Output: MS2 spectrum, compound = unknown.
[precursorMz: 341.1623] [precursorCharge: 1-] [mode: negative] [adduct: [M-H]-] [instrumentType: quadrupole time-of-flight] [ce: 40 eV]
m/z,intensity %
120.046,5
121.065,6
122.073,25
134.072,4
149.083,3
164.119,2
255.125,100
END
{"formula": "C18H22N4O3", "smiles": "CC(C)n1cnnc1C1CCCN(C(=O)c2cccc(C(=O)O)c2)C1", "name": "3-{3-[4-(propan-2-yl)-4H-1,2,4-triazol-3-yl]piperidine-1-carbonyl}benzoic acid"}
